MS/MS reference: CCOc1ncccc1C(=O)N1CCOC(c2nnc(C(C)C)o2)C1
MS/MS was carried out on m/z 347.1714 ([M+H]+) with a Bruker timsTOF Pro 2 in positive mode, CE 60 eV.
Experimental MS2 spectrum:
m/z	intensité
66.0337	0.07
78.0337	0.06
80.0493	0.05
94.0289	0.66
113.0712	0.09
122.0239	1.00
124.0398	0.07
150.0559	0.06
